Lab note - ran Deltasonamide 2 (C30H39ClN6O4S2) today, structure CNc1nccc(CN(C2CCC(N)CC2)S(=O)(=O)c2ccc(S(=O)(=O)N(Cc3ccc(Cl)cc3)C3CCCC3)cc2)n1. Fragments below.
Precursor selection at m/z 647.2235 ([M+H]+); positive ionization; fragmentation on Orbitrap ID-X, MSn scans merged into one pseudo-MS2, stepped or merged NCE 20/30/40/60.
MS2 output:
strong (>30%): 98.096 [C6H12N+] 81.070 [C6H9+] 125.015 [C7H6Cl+]
medium (5-30%): 79.054 [C6H7+] 56.049 [C3H6N+] 138.090 [C6H10N4+] 235.179 89.039 [C7H5+] 53.039 [C4H5+] 137.082 [C6H9N4+]
weak (<5%): 99.000 63.023 [C5H3+] 90.046 [C7H6+] 72.984 55.054 [C4H7+] 41.039 [C3H5+]
